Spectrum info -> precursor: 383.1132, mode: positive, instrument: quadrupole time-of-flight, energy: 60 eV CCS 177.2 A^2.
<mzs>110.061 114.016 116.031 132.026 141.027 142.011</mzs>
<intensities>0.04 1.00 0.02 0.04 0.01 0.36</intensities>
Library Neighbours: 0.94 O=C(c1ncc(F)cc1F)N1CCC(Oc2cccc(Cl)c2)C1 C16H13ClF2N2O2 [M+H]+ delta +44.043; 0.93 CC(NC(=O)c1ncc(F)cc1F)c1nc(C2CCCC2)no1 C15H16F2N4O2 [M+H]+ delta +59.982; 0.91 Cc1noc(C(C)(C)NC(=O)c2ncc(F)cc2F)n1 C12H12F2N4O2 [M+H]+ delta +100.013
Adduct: [M+H]+
Formula: C17H14F4N4O2
Precursor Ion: C17H15F4N4O2+
Smiles: c1(C(=O)NC2CCCN(C(=O)c3ncc(F)cc3F)C2)ncc(F)cc1F
